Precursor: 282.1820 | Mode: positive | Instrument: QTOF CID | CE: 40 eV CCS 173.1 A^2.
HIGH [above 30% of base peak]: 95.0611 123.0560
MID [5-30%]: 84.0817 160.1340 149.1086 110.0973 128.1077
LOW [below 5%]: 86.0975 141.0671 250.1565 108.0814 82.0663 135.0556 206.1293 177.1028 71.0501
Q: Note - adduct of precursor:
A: [M+H]+
Q: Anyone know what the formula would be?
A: C14H23N3O3
Q: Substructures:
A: amide; methoxy; morpholine; pyrazole
Q: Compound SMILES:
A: COCC1CN(C(=O)Cc2ccnn2C)CC(C)(C)O1
Q: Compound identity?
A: 1-[6-(methoxymethyl)-2,2-dimethylmorpholin-4-yl]-2-(1-methyl-1H-pyrazol-5-yl)ethan-1-one
